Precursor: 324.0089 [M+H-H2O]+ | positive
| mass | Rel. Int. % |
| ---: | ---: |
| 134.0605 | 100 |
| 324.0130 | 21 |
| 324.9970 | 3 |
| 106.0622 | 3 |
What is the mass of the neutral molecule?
341.0125
Molecular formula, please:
C14H12ClNO5S
Major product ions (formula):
134.0605 C8H8NO+
What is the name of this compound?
4-(3-chloro-2-hydroxybenzenesulfonamido)-2-methylbenzoic acid
Canonical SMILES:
Cc1cc(NS(=O)(=O)c2cccc(Cl)c2O)ccc1C(=O)O
Which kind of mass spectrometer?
Bruker timsTOF Pro 2
CE:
20 eV
Collision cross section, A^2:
168.8
